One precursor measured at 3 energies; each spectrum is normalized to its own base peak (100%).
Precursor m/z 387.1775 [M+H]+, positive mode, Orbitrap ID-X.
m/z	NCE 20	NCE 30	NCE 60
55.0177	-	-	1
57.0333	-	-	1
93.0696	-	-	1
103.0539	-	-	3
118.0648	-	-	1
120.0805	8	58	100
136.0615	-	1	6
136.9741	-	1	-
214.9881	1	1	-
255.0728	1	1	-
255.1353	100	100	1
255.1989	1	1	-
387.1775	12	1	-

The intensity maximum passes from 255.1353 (C13H15N6+) at low energy to 120.0805 (C8H10N+) at high energy.
Q: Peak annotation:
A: 255.1353 C13H15N6+, 120.0805 C8H10N+
Q: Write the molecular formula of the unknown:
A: C18H22N6O4
Q: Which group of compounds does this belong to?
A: Purine nucleosides
Q: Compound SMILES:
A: Nc1ccc(CCNc2ncnc3c2ncn3C2OC(CO)C(O)C2O)cc1
Q: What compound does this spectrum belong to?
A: APNEA
